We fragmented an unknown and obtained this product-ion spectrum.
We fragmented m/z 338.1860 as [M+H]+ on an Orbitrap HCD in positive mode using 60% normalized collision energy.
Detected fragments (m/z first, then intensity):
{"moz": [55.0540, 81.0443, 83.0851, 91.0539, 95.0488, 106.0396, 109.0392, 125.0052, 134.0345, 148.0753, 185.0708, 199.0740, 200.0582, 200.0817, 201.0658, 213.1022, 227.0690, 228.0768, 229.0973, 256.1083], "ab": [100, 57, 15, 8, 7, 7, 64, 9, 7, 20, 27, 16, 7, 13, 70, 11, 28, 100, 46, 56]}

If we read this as [M+H]+, the neutral should be 338.1860 - 1.0073 = 337.1787 Da.
Mass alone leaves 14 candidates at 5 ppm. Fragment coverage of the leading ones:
C10H21F2N9O2 +0.3 ppm, 86%
C20H23N3O2 -0.9 ppm, 99%
C11H25FN7O2P -1.2 ppm, 85%
With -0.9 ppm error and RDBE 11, C20H23N3O2 fits the fragments better than the alternatives.
Assign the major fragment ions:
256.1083 C14H14N3O2+, loss of C6H10
228.0768 C12H10N3O2+, loss of C8H14
227.0690 C12H9N3O2+, loss of C8H15
185.0708 C11H9N2O+, loss of C9H15NO
55.0540 C4H7+, loss of C16H17N3O2
Our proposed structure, CCOc1ccc(-c2cc3c(=O)n(CC4CCCC4)ccn3n2)cc1, matches the formula C20H23N3O2.
